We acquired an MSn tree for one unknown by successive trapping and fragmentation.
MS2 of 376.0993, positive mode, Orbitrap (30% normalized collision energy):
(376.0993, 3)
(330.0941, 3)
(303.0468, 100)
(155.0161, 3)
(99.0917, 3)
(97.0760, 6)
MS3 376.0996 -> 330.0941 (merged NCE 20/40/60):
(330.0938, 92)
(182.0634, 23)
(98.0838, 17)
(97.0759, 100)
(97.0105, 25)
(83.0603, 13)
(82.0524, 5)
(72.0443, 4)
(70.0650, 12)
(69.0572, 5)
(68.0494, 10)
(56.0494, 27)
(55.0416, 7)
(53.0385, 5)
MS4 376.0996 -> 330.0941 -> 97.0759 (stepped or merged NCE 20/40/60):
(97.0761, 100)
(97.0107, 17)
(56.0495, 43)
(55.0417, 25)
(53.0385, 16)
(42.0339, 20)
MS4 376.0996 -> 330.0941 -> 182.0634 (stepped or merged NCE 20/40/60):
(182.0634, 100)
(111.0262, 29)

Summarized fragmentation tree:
C14H22N3O5S2+ -(CH2O2)-> C13H20N3O3S2+ -(C8H11NO3S2)-> C5H9N2+
Q: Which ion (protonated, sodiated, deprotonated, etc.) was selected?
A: [M+H]+
Q: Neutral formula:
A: C14H21N3O5S2
Q: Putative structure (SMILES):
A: N1(S(=O)(=O)c2cc(C(=O)O)sc2C)CCN(CC(=O)NCC)CC1
